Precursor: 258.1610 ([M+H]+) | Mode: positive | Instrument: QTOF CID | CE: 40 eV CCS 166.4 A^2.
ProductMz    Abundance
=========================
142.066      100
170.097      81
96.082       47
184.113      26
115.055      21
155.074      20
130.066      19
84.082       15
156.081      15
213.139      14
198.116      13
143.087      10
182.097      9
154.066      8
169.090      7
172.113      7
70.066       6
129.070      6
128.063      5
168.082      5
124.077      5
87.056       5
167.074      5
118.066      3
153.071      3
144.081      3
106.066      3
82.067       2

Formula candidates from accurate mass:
C12H20FN3O2 (-0.9 ppm), C15H19N3O (+3.5 ppm), C12H23N3OS (-9.6 ppm); 9 CHNOPSFCl formulas within 10 ppm
Formula:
C15H19N3O
Major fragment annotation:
170.097 C12H12N+, 142.066 C10H8N+, 96.082 C6H10N+
Do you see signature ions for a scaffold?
130.066 = indolylmethyl (quinolinium), 84.082 = tetrahydropyridinium (piperidine type)
Candidate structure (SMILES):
NC(=O)CN1CCC(c2c[nH]c3ccccc23)CC1
Give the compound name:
2-[4-(1H-indol-3-yl)piperidin-1-yl]acetamide
